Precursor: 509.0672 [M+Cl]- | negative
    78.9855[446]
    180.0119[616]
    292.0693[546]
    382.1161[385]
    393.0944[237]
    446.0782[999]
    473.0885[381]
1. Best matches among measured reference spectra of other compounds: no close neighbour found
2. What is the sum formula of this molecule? C22H17F3N4O3S
3. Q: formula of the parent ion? C22H17ClF3N4O3S-
4. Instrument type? Orbitrap ID-X
5. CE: NCE 20%
